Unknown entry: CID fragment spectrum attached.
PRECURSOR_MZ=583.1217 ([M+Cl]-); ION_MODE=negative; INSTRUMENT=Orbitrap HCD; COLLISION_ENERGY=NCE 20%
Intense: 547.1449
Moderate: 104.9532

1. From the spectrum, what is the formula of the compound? C26H28O13
2. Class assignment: Phenylpropanoids and polyketides / Isoflavonoids
3. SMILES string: O=c1c(-c2ccc(O)cc2)coc2c(C3OC(COC4OCC(O)C(O)C4O)C(O)C(O)C3O)c(O)ccc12
4. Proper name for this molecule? Puerarin 6''-O-xyloside
